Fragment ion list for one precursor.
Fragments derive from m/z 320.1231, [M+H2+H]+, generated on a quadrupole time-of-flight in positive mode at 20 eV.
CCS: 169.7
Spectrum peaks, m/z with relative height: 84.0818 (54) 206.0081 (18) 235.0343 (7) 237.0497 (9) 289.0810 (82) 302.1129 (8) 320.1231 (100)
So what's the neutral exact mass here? 317.0987. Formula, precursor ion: C13H17F3N3O3+. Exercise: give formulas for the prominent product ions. 289.0810 C12H12F3N2O3+. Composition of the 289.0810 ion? C12H12F3N2O3+. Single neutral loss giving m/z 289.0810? CH5N. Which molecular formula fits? C13H14F3N3O3. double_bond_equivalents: 7. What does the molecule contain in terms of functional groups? amide; pyrrolidine; trifluoromethyl. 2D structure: C(N)(=O)C1CN(C(=O)c2cc(C3CC3)no2)CC1C(F)(F)F. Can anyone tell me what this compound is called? (3S,4S)-1-(3-cyclopropyl-1,2-oxazole-5-carbonyl)-4-(trifluoromethyl)pyrrolidine-3-carboxamide.
